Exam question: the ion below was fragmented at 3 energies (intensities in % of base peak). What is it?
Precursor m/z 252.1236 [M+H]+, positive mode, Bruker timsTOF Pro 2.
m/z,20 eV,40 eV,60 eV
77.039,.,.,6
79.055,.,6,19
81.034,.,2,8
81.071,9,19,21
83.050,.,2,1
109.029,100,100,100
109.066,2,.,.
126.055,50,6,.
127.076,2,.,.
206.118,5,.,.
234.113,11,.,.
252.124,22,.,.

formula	C13H17NO4
smiles	Cc1ccoc1C(=O)NC1CCC(C(=O)O)CC1
name	4-(3-methylfuran-2-amido)cyclohexane-1-carboxylic acid
